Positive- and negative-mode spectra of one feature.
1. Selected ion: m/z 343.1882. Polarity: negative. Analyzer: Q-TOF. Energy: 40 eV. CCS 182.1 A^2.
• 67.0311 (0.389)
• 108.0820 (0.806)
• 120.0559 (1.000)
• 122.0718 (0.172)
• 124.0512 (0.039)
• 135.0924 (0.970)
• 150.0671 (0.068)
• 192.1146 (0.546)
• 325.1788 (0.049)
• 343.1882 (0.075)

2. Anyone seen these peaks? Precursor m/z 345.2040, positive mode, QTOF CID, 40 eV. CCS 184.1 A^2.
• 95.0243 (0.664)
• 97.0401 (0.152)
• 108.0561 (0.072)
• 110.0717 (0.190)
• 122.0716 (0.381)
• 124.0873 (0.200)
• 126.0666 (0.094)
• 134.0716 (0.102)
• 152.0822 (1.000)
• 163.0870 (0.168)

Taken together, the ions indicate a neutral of 344.1955 from 343.1882 as [M-H]-, 344.1967 from 345.2040 as [M+H]+.
FORMULA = C17H24N6O2
FRAGMENTS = from the [M+H]+ precursor, 152.0822 C7H10N3O+; 124.0873 C6H10N3+; 122.0716 C6H8N3+; 110.0717 C5H8N3+; 95.0243 C4H3N2O+
SMILES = CN(CC1OCCC1c1ncn[nH]1)C(=O)c1ccnn1CC1CCC1
